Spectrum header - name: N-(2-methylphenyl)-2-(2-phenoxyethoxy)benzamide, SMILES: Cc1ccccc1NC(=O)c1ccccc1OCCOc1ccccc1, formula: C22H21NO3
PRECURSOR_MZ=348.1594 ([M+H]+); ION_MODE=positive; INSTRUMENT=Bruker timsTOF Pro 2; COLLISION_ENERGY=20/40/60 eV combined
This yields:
> 30 % | 348.160,241.087,119.050,95.050,91.055,77.039
5–30 % | 134.097,123.044,121.065,121.029,93.070
Collision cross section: 177.2
